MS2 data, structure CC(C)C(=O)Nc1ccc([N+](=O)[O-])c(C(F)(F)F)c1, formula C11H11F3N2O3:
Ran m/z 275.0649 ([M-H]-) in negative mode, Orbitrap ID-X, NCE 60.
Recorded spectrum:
HIGH (over 30%): 202.0114 182.0054 160.0375 [C7H5F3N-] 45.9930 [NO2-]. MID (5 to 30%): 205.0223 186.0166 154.0105 [C7H2F2NO-] 41.9981 [CNO-].
